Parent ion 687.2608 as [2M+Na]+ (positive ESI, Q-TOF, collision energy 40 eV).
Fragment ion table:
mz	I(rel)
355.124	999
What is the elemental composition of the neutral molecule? C15H19F3N2O3.
